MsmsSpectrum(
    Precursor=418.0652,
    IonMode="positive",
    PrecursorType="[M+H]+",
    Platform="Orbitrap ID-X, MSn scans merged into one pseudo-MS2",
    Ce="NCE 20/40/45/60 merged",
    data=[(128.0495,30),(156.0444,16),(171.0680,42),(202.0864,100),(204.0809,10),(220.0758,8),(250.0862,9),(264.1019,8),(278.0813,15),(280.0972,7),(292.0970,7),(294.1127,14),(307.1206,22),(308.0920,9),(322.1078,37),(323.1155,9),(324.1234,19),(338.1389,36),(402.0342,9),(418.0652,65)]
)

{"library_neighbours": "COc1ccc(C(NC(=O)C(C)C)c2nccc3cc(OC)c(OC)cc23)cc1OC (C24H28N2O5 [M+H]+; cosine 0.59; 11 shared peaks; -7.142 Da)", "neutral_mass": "417.0576", "formula": "C20H20BrNO4", "precursor_ion": "C20H21BrNO4+", "smiles": "COc1cc(Br)c(Cc2nccc3cc(OC)c(OC)cc23)cc1OC"}
